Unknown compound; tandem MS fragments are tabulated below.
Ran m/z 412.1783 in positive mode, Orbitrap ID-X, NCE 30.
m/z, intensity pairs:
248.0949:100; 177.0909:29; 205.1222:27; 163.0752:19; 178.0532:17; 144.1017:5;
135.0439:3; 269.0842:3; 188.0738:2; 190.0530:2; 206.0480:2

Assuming [M+H]+, subtracting the adduct gives 412.1783 - 1.0073 = 411.1710 Da for the neutral.
Elemental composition C20H29NO6S (-1.3 ppm, RDBE 7), picked from 57 formulas within 5 ppm.
Diagnostic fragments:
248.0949 C10H18NO4S+, loss of C10H12O2
205.1222 C13H17O2+, loss of C7H13NO4S
178.0532 C6H12NO3S+, loss of C14H18O3
177.0909 C11H13O2+, loss of C9H17NO4S
163.0752 C10H11O2+, loss of C10H19NO4S
144.1017 C7H14NO2+, loss of C13H16O4S
135.0439 C8H7O2+, loss of C12H23NO4S
Which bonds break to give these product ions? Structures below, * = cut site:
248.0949 *CCCS(=O)(=O)N1CCC(C(=O)OC)CC1
205.1222 *CCCOc1cccc2c1OC(C)(C)C2
177.0909 *COc1cccc2c1OC(C)(C)C2
163.0752 *Oc1cccc2c1OC(C)(C)C2
Confirmed: COC(=O)C1CCN(S(=O)(=O)CCCOc2cccc3c2OC(C)(C)C3)CC1 (C20H29NO6S).
